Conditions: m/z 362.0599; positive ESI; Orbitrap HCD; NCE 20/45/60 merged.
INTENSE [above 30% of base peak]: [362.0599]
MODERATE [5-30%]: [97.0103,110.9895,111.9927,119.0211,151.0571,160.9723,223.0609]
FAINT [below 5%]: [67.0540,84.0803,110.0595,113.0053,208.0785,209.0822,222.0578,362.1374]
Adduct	[M+Na]+
Candidate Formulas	C10H21F3NO2PS2 (+1.0 ppm), C14H17N3O3S2 (-1.3 ppm), C14H9N7O4 (-2.7 ppm); 45 CHNOPSFCl formulas within 5 ppm
Formula	C14H17N3O3S2
Fragments	160.9723 C5H5O2S2+, 119.0211 C4H4N2NaO+, 97.0103 C5H5S+, 84.0803 C5H10N+
Diagnostic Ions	84.0803 = tetrahydropyridinium (piperidine type)
Smiles	Cc1ccc(S(=O)(=O)N2CCCC(Oc3ncccn3)C2)s1
